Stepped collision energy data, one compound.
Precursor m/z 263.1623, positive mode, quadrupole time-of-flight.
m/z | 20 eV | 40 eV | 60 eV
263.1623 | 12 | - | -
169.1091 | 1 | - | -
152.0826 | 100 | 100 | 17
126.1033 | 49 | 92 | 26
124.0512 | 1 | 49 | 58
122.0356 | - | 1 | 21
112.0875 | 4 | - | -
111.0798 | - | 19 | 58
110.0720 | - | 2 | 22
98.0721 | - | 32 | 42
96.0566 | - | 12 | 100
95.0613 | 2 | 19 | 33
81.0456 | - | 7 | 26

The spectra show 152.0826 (C7H10N3O+) as the strongest signal at low energy, with 96.0566 (C4H6N3+) taking its place at high energy.
Q: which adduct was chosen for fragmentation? [M+H]+
What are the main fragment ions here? 152.0826 C7H10N3O+; 126.1033 C6H12N3+; 124.0512 C5H6N3O+; 122.0356 C5H4N3O+; 110.0720 C5H8N3+; 98.0721 C4H8N3+; 96.0566 C4H6N3+; 95.0613 C5H7N2+
What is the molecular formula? C12H18N6O
Name: 3-(3-ethyl-1-methyl-1H-pyrazol-5-yl)-1-[(3-methyl-1H-pyrazol-4-yl)methyl]urea
Annotation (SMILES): CCc1cc(NC(=O)NCc2c[nH]nc2C)n(C)n1
